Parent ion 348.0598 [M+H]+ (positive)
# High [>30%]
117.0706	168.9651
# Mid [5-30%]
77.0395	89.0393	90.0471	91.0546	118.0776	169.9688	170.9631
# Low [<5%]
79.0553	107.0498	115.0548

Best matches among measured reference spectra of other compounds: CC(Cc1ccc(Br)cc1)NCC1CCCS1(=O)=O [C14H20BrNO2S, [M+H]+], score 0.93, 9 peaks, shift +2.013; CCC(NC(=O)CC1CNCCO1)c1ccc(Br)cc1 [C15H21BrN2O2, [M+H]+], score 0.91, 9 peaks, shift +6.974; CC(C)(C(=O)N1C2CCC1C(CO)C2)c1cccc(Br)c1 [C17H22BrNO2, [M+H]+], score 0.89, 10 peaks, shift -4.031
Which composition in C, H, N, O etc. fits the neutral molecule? C17H18BrNO2
Q: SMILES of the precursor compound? CCC(NC(=O)COc1ccccc1)c1ccc(Br)cc1
MS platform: Bruker timsTOF Pro 2
Energy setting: 60 eV
CCS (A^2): 178.2
